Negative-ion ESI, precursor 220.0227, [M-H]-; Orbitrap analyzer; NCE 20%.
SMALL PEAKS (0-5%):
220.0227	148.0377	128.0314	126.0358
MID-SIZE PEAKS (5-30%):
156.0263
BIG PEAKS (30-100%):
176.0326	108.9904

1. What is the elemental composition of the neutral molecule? C8H6F3NO3
2. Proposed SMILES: FC(F)(F)c1nc(C2CC2)oc1C(=O)O
